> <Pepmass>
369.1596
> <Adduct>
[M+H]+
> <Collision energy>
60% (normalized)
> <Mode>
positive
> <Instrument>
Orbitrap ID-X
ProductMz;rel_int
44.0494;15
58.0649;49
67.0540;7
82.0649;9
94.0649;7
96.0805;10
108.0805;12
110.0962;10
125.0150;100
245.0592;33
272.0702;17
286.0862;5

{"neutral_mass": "368.1516", "precursor_ion": "C19H22ClN6+", "fragments": "272.0702 C13H11ClN5+; 245.0592 C12H10ClN4+; 125.0150 C7H6Cl+; 58.0649 C3H8N+; 44.0494 C2H6N+", "diagnostic_ions": "125.0150 = chlorobenzyl", "formula": "C19H21ClN6", "rdbe": "12", "groups": "tertiary amine, benzene ring, pyrrolidine, pyrazole, pyrimidine, aryl chloride", "smiles": "c1ccc(Cl)cc1Cn1ncc2c(N3CC4CN(C)CC4C3)ncnc21"}
